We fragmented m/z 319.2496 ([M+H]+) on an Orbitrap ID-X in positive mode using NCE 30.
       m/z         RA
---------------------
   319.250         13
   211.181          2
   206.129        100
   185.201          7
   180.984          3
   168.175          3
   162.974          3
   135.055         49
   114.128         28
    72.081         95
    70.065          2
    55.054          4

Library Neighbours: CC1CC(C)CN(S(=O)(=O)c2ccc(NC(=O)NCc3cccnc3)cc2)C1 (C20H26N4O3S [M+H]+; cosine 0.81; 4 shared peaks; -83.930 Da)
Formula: C18H30N4O
Smiles: CC1CC(C)CN(C(C)(C)CNC(=O)NCc2cccnc2)C1
